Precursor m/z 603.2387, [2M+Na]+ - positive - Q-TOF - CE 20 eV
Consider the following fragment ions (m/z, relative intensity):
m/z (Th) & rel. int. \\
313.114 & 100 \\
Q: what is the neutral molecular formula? C13H17F3N2O2.
